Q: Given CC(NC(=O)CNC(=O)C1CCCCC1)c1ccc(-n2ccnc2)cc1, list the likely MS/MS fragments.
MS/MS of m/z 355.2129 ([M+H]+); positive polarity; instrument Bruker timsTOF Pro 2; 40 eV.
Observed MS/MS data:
strong (>30%): 171.093
medium (5-30%): 83.086 144.081 188.119 245.140
weak (<5%): 117.070 156.068
